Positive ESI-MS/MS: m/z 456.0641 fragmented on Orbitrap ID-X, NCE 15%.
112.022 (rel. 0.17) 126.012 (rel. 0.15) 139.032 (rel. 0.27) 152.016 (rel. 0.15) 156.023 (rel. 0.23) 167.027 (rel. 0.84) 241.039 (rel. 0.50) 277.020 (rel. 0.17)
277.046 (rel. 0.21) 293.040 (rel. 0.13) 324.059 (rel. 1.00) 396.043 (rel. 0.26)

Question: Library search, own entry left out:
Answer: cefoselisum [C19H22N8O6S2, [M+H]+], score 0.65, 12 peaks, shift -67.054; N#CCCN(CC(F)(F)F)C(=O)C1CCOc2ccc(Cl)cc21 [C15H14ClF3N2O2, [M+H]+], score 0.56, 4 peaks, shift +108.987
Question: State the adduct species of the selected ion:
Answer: [M+H]+
Question: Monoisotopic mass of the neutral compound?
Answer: 455.0569
Question: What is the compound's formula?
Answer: C16H17N5O7S2
Question: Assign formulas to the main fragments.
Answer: 324.059 C12H14N5O2S2+, 241.039 C8H9N4O3S+, 167.027 C7H7N2OS+
Question: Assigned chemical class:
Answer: Beta lactams
Question: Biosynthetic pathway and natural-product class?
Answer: Amino acids and Peptides > β-lactams > Cephalosporins
Question: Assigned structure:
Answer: CON=C(C(=O)NC1C(=O)N2C(C(=O)O)=C(COC(C)=O)CSC12)c1csc(N)n1
Question: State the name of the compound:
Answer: cefotaxime
